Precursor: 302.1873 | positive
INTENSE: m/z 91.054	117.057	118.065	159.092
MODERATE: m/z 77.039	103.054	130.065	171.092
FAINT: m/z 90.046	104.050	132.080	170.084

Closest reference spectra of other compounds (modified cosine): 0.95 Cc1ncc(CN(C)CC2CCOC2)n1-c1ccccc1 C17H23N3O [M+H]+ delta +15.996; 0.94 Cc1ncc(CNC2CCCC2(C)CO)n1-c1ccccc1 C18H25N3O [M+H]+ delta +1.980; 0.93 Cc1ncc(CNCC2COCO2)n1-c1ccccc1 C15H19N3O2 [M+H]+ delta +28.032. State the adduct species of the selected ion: [M+H]+. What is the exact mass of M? 301.1790. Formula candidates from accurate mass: C10H23N9S (+1.0 ppm), C8H25FN7O2P (+2.9 ppm), C17H23N3O2 (+3.3 ppm), C14H24F5N (-9.5 ppm); 16 CHNOPSFCl formulas within 10 ppm. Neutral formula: C17H23N3O2. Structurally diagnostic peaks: 77.039 = phenyl. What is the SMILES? CCC(CNCc1cnc(C)n1-c1ccccc1)C(=O)OC. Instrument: Bruker timsTOF Pro 2. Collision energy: 60 eV. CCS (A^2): 172.2.
